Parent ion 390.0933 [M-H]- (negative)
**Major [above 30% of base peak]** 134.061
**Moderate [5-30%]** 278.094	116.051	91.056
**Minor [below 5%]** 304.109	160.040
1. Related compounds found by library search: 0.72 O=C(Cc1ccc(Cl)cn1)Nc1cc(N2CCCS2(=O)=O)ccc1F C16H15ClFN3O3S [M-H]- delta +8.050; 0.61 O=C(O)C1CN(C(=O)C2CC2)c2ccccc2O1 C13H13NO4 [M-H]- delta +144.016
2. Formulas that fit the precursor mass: C18H18FN3O4S (+0.9 ppm), C12H24Cl2FN5O2S (-1.5 ppm), C23H15F2NO3 (-3.6 ppm), C15H14FN7O5 (-8.9 ppm); 151 CHNOPSFCl formulas within 10 ppm
3. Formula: C18H18FN3O4S
4. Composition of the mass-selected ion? C18H17FN3O4S-
5. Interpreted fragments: 134.061 C8H8NO-, 116.051 C8H6N-, 91.056 C7H7-
6. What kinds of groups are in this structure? amide, aniline nitrogen, sulfonamide, benzene ring, aryl fluoride
7. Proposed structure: NC(=O)c1ccc(CC(=O)Nc2cc(N3CCCS3(=O)=O)ccc2F)cc1
8. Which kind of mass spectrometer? Bruker timsTOF Pro 2
9. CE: 40 eV
10. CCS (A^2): 195.8
